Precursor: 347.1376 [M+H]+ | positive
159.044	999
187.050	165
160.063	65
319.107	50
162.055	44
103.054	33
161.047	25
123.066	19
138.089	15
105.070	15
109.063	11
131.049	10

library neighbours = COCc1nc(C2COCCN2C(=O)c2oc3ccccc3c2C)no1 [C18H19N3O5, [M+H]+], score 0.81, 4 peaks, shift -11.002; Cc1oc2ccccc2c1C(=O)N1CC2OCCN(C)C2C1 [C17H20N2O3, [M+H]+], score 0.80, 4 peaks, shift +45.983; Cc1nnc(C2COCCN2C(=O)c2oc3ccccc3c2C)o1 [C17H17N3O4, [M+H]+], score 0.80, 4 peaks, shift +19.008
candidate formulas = C10H20F2N4O7 (+0.9 ppm), C21H18N2O3 (-4.1 ppm), C11H21F3N4O3S (+4.8 ppm); 41 CHNOPSFCl formulas within 5 ppm
formula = C21H18N2O3
groups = amide; benzene ring; pyridine; furan
smiles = CCOc1ccc(NC(=O)c2oc3ccccc3c2C)c2cccnc12
name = N-(8-ethoxyquinolin-5-yl)-3-methyl-1-benzofuran-2-carboxamide
instrument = Orbitrap ID-X
collision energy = 60% (normalized)
